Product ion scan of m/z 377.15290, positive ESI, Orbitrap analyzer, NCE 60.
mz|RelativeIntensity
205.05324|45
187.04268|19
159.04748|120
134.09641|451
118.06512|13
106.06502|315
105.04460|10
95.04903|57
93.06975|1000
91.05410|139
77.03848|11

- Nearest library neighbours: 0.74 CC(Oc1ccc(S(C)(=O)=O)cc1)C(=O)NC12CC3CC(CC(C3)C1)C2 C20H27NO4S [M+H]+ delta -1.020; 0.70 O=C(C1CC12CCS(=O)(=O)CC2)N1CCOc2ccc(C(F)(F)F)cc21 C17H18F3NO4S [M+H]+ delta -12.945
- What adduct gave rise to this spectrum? [M+H]+
- What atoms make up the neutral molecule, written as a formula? C19H24N2O4S
- Write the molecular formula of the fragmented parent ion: C19H25N2O4S+
- Formula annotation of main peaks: 134.09641 C9H12N+, 106.06502 C7H8N+, 93.06975 C7H9+
- Connectivity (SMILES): O=C(CNC(=O)C1CC12CCS(=O)(=O)CC2)N1CCCc2ccccc21
